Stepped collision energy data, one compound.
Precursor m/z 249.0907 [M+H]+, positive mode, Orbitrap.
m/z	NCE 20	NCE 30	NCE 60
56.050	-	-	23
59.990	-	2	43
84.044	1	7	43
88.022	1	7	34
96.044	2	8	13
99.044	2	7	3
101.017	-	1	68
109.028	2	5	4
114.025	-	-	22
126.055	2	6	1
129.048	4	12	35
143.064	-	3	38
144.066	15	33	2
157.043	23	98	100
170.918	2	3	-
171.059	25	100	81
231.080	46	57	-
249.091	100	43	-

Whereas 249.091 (C9H17N2O4S+) is the most intense fragment under gentle conditions, 157.043 (C6H9N2OS+) prevails under harsh ones.
Give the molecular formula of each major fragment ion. 231.080 C9H15N2O3S+; 171.059 C7H11N2OS+; 157.043 C6H9N2OS+; 144.066 C6H10NO3+; 143.064 C6H11N2S+; 129.048 C5H9N2S+; 114.025 C4H6N2S+; 101.017 C3H5N2S+. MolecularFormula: C9H16N2O4S. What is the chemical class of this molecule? Organic oxygen compounds > Organooxygen compounds > Carbohydrates and carbohydrate conjugates. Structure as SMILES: CCNC1=NC2C(OC(CO)C(O)C2O)S1. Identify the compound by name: 2-(Ethylamino)-5-(hydroxymethyl)-5,6,7,7a-tetrahydro-3aH-pyrano[3,2-d][1,3]thiazole-6,7-diol.
